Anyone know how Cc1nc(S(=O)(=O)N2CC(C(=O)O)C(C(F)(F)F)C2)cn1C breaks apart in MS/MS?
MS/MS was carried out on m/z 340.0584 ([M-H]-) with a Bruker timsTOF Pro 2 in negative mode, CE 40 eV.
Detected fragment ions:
mass	95.062	109.028	113.004	122.072	158.015	159.023	174.035	186.034
Intensity	13	2	4	16	4	100	20	30
label	-	C4H4F3-	C5H2FO2-	-	-	C5H7N2O2S-	C5H8N3O2S-	C6H8N3O2S-
